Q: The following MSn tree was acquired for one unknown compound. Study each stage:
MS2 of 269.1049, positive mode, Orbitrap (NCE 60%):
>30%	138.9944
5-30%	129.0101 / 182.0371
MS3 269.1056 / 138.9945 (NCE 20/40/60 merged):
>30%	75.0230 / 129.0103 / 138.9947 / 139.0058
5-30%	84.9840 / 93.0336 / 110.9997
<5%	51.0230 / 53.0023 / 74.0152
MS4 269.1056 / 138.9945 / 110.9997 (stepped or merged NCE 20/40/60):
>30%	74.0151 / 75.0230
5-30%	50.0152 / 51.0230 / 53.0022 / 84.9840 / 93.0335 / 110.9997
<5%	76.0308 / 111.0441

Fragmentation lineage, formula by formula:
C13H18ClN2O2+, minus C6H14N2O gives C7H4ClO+, minus CO gives C6H4Cl+
1. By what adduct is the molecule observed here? [M+H]+
2. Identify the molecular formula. C13H17ClN2O2
3. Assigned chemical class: Benzene and substituted derivatives / Benzoic acids and derivatives
4. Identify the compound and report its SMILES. O=C(NCCN1CCOCC1)c1ccc(Cl)cc1
5. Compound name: moclobemide
